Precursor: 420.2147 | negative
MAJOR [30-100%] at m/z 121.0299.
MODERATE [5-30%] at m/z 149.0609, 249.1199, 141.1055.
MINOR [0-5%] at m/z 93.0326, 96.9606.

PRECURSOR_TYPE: [M+HCOO]-. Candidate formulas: C20H29N3O4 (+1.8 ppm), C10H27F2N9O4 (+2.9 ppm), C18H26FN7O (-4.8 ppm), C20H29F4NO (-5.4 ppm), C15H27F2N7O2 (-7.8 ppm); 40 CHNOPSFCl formulas within 10 ppm. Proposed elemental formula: C20H29N3O4. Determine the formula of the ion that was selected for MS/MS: C21H30N3O6-. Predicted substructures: amide, urea, benzene ring. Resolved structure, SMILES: O=C(CCNC(=O)NC1CCCCC1)NCCc1ccc2c(c1)OCCO2. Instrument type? Bruker timsTOF Pro 2. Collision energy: 60 eV. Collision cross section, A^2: 200.6.
